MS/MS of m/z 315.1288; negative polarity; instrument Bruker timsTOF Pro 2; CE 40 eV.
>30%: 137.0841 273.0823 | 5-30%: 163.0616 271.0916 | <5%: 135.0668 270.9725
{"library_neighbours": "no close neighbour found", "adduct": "[M-H]-", "formula": "C16H20N4OS", "smiles": "CC(C)Sc1ccccc1C(=O)Nc1nnc2n1CCCC2"}
